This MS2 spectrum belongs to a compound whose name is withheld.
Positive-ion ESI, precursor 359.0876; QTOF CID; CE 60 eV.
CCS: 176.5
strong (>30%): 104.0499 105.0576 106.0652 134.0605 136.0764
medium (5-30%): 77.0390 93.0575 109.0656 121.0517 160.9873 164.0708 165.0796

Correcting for [M+NH4]+, the parent compound comes out at 359.0876 - 18.0338 = 341.0538 Da.
With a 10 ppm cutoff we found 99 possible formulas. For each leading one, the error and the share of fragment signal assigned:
C12H8N9O2P -0.2 ppm, 100%
C17H11NO7 +0.7 ppm, 100%
C15H13F2NO4S +1.3 ppm, 100%
C10H11N7O5S -1.4 ppm, 100%
C14H12FNO8 -2.7 ppm, 100%
Fragment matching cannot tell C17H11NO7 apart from C15H13F2NO4S; the correct formula is C15H13F2NO4S (+1.3 ppm, RDBE 9).
Consistent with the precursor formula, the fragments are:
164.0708 C9H10NO2+, loss of C6H7F2NO2S
134.0605 C8H8NO+, loss of C7H9F2NO3S
106.0652 C7H8N+, loss of C8H9F2NO4S
105.0576 C7H7N+, loss of C8H10F2NO4S
104.0499 C7H6N+, loss of C8H11F2NO4S
Fragment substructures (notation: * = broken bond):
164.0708 *Nc1cc(C(=O)OC)ccc1C
134.0605 *Nc1cc(C(*)=O)ccc1C
106.0652 *Nc1cc(*)ccc1C
105.0576 *Nc1cc(*)ccc1C
We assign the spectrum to methyl 3-(2,4-difluorobenzenesulfonamido)-4-methylbenzoate, formula C15H13F2NO4S, SMILES COC(=O)c1ccc(C)c(NS(=O)(=O)c2ccc(F)cc2F)c1.
